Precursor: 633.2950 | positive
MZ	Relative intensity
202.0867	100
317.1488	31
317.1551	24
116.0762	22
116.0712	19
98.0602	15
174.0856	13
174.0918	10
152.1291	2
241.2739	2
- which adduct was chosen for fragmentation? [2M+H]+
- Molecular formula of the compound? C17H20N2O4
- What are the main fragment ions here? 317.1488 C17H21N2O4+; 202.0867 C12H12NO2+; 116.0712 C5H10NO2+
- Resolved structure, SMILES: c1cc(N2CCC(C(=O)N3CCC(C(=O)O)C3)C2=O)ccc1C
- MS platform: Bruker timsTOF Pro 2
- CE: 60 eV
- CCS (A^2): 234.7
